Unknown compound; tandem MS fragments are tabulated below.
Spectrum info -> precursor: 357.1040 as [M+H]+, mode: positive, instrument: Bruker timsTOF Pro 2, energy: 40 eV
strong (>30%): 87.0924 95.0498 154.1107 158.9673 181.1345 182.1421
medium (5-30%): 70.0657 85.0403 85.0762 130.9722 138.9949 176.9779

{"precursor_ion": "C16H22ClN2O3S+", "diagnostic_ions": "70.0657 = pyrrolinium (proline/pyrrolidine immonium)", "formula": "C16H21ClN2O3S", "rdbe": "7", "smiles": "C1CN(C(=O)C2(S(=O)(=O)c3ccc(Cl)cc3)CCCC2)CC1N"}
